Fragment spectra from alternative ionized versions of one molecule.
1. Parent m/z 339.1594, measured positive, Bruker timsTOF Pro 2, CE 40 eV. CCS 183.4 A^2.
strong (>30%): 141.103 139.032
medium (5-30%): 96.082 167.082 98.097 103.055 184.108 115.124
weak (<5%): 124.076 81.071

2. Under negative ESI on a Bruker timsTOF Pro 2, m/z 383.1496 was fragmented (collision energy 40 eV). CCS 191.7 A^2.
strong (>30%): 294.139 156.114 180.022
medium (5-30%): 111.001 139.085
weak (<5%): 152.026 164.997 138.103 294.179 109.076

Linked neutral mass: 338.1521 from 339.1594 as [M+H]+, 338.1514 from 383.1496 as [M+HCOO]-
FORMULA: C16H23ClN4O2
FRAGMENTS: from the [M+H]+ precursor, 167.082 C8H11N2O2+, 141.103 C7H13N2O+, 139.032 C8H8Cl+, 98.097 C6H12N+, 96.082 C6H10N+
NAME: 3-[(carbamoylamino)methyl]-N-[1-(3-chlorophenyl)ethyl]piperidine-1-carboxamide
SMILES: CC(NC(=O)N1CCCC(CNC(N)=O)C1)c1cccc(Cl)c1
